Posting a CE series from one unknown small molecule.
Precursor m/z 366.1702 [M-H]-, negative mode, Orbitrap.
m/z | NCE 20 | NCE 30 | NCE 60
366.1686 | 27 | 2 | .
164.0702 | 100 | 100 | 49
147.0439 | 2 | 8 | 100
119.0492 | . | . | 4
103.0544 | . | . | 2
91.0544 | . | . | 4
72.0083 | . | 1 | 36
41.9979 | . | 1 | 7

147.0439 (C9H7O2-) becomes the base peak at high energy, while 164.0702 (C9H10NO2-) holds that role at low energy.
1. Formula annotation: C22H25NO4
2. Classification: Carboxylic acids and derivatives
3. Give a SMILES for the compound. CC1(C)CCc2cc(CC(=O)NC(Cc3ccccc3)C(=O)O)ccc2O1
